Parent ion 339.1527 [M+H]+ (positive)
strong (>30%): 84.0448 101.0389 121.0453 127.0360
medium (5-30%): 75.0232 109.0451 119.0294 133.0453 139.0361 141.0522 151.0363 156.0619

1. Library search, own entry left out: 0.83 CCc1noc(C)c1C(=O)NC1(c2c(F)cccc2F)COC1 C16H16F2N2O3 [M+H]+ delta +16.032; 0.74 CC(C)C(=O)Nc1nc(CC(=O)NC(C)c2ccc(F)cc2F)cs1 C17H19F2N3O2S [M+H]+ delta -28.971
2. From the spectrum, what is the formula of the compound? C17H20F2N2O3
3. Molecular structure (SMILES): CC(C)N1C(=O)CCC1C(=O)NC1(c2c(F)cccc2F)COC1
4. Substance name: (2S)-N-[3-(2,6-difluorophenyl)oxetan-3-yl]-5-oxo-1-(propan-2-yl)pyrrolidine-2-carboxamide
5. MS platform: Bruker timsTOF Pro 2
6. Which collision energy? 60 eV
7. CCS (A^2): 177.1
